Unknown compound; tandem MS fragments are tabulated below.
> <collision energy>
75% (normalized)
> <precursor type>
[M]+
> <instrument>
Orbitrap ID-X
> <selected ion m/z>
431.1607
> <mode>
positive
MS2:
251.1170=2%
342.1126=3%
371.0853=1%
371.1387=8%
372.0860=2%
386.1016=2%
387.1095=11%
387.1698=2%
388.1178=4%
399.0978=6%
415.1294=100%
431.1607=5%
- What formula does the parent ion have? C25H23N2O5+
- Interpreted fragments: 415.1294 C24H19N2O5+; 388.1178 C23H18NO5+; 387.1095 C23H17NO5+; 371.1387 C23H19N2O3+; 342.1126 C22H16NO3+
- So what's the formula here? C25H23N2O5+
- State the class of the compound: Organoheterocyclic compounds > Benzopyrans > 1-benzopyrans
- Structure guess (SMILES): CN(C)c1ccc2c(-c3ccc(C(=O)O)cc3C(=O)O)c3ccc(=[N+](C)C)cc-3oc2c1
- Which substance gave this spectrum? 5-carboxy methylrhodamine
